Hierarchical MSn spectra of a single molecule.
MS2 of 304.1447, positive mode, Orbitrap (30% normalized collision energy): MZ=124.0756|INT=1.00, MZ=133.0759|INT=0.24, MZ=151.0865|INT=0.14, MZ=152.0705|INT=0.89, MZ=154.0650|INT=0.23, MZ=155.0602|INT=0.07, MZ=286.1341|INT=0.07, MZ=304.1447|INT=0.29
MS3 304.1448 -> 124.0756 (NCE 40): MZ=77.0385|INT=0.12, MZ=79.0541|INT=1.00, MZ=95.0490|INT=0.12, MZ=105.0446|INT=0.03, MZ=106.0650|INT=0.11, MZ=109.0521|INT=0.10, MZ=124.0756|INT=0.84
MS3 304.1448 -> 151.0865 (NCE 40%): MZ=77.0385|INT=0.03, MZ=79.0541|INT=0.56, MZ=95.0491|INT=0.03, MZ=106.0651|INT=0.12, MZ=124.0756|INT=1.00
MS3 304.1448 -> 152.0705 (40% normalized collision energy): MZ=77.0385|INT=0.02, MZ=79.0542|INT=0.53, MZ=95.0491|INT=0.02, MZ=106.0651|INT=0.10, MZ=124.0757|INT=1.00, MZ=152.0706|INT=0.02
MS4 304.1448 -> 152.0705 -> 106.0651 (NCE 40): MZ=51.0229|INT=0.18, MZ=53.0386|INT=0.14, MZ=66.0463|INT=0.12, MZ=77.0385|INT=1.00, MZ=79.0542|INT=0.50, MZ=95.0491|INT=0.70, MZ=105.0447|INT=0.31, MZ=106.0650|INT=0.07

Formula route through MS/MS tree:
C19H18N3O+ -(C11H7N)-> C8H11N2O+
ADDUCT	[M+H]+
FORMULA	C19H17N3O
SMILES	CCc1ccc(C(=O)NN=Cc2ccc3ccccc3c2)nc1
NAME	5-ethyl-N'-(2-naphthylmethylene)-2-pyridinecarbohydrazide
